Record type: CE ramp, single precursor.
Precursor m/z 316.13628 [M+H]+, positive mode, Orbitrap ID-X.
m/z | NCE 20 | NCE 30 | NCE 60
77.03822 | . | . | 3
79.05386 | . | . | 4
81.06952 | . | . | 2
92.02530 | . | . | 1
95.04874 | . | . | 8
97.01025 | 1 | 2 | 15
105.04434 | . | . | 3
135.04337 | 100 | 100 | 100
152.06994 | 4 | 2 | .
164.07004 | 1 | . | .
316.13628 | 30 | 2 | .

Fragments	135.04337 C8H7O2+, 97.01025 C5H5S+
Formula	C18H21NO2S
Smiles	COc1ccccc1C(=O)NCC1(c2ccsc2)CCCC1
